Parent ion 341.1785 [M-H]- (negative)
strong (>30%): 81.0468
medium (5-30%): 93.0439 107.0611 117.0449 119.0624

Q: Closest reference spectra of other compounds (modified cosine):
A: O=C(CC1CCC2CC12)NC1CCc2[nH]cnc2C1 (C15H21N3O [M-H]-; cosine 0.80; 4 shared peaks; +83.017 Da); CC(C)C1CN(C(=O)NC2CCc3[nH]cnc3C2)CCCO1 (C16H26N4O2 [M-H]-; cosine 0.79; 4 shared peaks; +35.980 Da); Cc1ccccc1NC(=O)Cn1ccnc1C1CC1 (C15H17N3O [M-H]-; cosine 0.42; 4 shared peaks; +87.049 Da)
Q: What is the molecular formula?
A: C19H23FN4O
Q: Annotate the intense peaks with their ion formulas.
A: 117.0449 C7H5N2-, 107.0611 C6H7N2-, 93.0439 C5H5N2-
Q: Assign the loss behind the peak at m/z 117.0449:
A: C12H17FN2O
Q: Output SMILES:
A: O=C(NC1CCc2[nH]cnc2C1)N1CCC(Cc2ccc(F)cc2)C1
Q: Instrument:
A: Bruker timsTOF Pro 2
Q: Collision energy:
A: 60 eV
Q: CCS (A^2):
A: 180.3
